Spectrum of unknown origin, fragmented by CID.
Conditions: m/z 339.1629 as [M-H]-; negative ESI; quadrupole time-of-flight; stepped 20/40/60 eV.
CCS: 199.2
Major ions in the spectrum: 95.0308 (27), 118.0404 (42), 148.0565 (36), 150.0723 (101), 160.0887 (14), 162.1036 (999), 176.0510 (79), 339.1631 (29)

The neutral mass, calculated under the [M-H]- assumption, is 339.1629 + 1.0073 = 340.1702 Da.
Mass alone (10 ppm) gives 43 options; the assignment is C19H21FN4O, error +0.7 ppm, RDBE 11.
Fragments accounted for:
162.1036 C9H12N3-, loss of C10H8FNO
150.0723 C9H9FN-, loss of C10H11N3O
148.0565 C9H7FN-, loss of C10H13N3O
118.0404 C6H4N3-, loss of C13H16FNO
Substructure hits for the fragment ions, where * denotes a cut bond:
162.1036 *Nc1cccnc1N1CCCC1
150.0723 *NC1CC1c1cccc(F)c1
148.0565 *NC1CC1c1cccc(F)c1
The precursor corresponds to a C19H21FN4O species with structure O=C(Nc1cccnc1N1CCCC1)NC1CC1c1cccc(F)c1.
